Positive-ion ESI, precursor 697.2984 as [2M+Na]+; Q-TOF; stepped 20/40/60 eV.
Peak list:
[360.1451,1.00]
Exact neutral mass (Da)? 337.1557
Give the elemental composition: C17H24ClN3O2
